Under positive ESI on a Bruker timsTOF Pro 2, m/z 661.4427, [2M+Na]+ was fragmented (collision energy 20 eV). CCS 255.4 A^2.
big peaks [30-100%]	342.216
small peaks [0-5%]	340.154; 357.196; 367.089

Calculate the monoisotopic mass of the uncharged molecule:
319.2260
Composition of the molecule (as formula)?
C18H29N3O2
Assign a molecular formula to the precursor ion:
C36H58N6NaO4+
Product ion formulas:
342.216 C18H29N3NaO2+
